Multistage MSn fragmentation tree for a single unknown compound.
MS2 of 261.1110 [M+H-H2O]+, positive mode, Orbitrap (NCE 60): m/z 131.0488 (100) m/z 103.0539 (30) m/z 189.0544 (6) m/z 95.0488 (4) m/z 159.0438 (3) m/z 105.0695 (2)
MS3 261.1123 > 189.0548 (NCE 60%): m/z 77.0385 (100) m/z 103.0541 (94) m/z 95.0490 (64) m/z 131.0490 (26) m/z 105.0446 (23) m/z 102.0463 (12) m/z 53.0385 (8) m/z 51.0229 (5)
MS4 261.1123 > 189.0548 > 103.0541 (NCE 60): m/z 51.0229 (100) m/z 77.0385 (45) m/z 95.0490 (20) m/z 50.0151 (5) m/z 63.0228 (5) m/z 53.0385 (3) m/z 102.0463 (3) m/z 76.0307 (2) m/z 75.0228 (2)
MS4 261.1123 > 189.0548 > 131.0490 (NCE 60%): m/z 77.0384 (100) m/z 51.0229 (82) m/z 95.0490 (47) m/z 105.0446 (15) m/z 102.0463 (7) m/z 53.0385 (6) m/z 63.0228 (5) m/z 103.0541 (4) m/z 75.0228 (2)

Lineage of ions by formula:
C15H17O4+ -(C4H8O)-> C11H9O3+ -(C3H2O3)-> C8H7+
C15H17O4+ -(C4H8O)-> C11H9O3+ -(C2H2O2)-> C9H7O+
From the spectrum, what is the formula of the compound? C15H18O5. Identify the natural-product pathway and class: Shikimates and Phenylpropanoids / Coumarins. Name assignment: Meranzin. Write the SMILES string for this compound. c12oc(=O)ccc1ccc(OC)c2CC(O)C(C)(C)O. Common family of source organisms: Rutaceae.
